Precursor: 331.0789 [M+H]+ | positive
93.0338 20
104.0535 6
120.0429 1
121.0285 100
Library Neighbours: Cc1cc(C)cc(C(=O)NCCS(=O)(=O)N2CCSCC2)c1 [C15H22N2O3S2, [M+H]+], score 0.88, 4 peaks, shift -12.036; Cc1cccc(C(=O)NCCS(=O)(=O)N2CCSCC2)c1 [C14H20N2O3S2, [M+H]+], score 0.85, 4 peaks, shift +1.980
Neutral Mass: 330.0708
Candidate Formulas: C10H16F6O3S (-2.5 ppm), C13H18N2O4S2 (+2.5 ppm), C13H12F6O3 (+7.8 ppm), C8H16F2N6O2S2 (-8.5 ppm), C10H20ClN2O6P (-9.5 ppm); 91 CHNOPSFCl formulas within 10 ppm
Formula: C13H18N2O4S2
Fragments: 121.0285 C7H5O2+; 104.0535 C4H10NS+; 93.0338 C6H5O+
Name: 2-hydroxy-N-[2-(thiomorpholine-4-sulfonyl)ethyl]benzamide
Smiles: O=C(NCCS(=O)(=O)N1CCSCC1)c1ccccc1O
Instrument: Bruker timsTOF Pro 2
Collision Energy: 60 eV
Ccs: 175.3
